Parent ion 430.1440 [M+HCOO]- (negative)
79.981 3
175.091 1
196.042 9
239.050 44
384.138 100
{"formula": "C20H23N3O3S", "precursor_ion": "C21H24N3O5S-", "rdbe": "11", "smiles": "CN1Cc2ccccc2C(NC(=O)c2cc3c(c(S(N)(=O)=O)c2)CCC3)C1", "instrument": "Bruker timsTOF Pro 2", "collision_energy": "40 eV", "ccs": "203.8"}
